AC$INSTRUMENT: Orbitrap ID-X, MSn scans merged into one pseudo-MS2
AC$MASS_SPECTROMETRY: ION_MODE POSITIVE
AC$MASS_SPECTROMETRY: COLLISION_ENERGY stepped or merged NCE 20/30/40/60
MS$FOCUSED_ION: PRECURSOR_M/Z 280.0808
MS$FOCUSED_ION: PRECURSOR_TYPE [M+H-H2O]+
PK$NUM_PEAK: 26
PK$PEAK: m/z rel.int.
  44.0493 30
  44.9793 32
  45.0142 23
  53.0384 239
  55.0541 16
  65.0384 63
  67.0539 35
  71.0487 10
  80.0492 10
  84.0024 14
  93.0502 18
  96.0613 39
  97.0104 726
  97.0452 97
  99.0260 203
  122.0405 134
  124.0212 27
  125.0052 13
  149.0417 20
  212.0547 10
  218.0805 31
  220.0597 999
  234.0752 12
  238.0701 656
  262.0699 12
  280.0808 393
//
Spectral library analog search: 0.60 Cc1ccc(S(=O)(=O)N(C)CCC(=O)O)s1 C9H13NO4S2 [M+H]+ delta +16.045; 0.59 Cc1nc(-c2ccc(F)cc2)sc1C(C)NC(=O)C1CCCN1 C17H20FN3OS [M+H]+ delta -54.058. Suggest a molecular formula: C12H16BNO5S. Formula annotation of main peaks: 238.0701 C10H13BNO3S+, 220.0597 C10H11BNO2S+, 122.0405 C5H5BNO2+, 99.0260 C5H7S+, 97.0452 C4H6BO2+, 97.0104 C5H5S+, 65.0384 C5H5+, 53.0384 C4H5+. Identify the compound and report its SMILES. O=C(O)CC1CCC(NC(=O)Cc2cccs2)B(O)O1. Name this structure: Vaborbactam.
